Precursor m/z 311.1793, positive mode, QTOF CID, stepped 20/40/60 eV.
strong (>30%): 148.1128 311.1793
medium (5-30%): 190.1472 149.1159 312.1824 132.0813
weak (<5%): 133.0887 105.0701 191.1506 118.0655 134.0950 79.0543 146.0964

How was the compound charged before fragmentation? [M+H]+
Propose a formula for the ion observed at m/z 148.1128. C10H14N+
So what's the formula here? C16H26N2O2S
How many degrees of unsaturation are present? 5
Propose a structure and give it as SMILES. CCCCS(=O)(=O)N1CCN(c2cccc(C)c2C)CC1
